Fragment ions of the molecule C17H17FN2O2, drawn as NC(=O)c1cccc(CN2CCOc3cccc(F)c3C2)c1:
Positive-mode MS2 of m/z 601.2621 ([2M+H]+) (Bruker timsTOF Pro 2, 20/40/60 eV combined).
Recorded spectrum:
301.135 100 C17H18FN2O2+
284.109 2 C17H15FNO2+
177.104 3
134.061 13
CCS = 228.1
